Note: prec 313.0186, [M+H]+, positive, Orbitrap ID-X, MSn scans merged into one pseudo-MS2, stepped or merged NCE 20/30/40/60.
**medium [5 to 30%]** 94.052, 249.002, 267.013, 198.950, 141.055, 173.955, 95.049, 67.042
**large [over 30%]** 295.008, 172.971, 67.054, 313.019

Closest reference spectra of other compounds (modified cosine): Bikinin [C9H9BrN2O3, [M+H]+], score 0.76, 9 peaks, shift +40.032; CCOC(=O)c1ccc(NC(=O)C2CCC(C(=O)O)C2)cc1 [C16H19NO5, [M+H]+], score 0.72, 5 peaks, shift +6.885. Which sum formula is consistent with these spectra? C12H13BrN2O3. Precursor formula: C12H14BrN2O3+. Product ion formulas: 295.008 C12H12BrN2O2+, 249.002 C11H10BrN2+, 172.971 C5H6BrN2+, 94.052 C5H6N2+, 67.054 C5H7+. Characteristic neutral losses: H2O (water) to 295.008. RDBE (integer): 7. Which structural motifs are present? carboxylic acid; amide; pyridine; aryl bromide. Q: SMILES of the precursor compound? O=C(O)C1CCC(C(=O)Nc2ccc(Br)cn2)C1.
